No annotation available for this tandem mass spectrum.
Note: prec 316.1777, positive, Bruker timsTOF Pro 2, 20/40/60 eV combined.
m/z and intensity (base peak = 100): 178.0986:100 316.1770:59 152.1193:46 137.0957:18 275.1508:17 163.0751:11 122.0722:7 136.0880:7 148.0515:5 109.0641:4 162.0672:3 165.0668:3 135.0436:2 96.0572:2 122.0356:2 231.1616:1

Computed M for [M+H]+: 316.1777 - 1.0073 = 315.1704
24 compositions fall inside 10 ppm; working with C16H21N5O2 (+2.9 ppm; RDBE 9).
Main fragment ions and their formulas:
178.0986 C9H12N3O+, loss of C7H10N2O
152.1193 C8H14N3+, loss of C8H8N2O2
148.0515 C7H6N3O+, loss of C9H16N2O
136.0880 C7H10N3+, loss of C9H12N2O2
122.0722 C6H8N3+, loss of C10H14N2O2
The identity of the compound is n1oc(C2CC2)c(NC(=O)Nc2ccc(C(C)(C)C)nn2)c1C, formula C16H21N5O2.
